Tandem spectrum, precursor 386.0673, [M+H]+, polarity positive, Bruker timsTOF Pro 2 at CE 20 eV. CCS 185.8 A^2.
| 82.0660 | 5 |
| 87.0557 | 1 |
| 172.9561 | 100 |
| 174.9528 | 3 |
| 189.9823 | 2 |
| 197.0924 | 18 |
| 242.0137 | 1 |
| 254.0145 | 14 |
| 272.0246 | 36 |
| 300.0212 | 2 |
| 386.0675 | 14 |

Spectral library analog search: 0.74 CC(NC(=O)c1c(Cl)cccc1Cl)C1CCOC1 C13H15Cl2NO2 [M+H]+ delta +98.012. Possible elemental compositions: C16H17Cl2N3O4 (+1.1 ppm), C13H19ClF2N3O2PS (+2.1 ppm), C12H9F2N7O6 (+4.6 ppm); 174 CHNOPSFCl formulas within 10 ppm. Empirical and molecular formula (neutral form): C16H17Cl2N3O4. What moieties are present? amide, methoxy, benzene ring, aryl chloride. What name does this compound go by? 2,4-dichloro-N-{4-[3-(methoxymethyl)-1,2,4-oxadiazol-5-yl]oxan-4-yl}benzamide. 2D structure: COCc1noc(C2(NC(=O)c3ccc(Cl)cc3Cl)CCOCC2)n1.
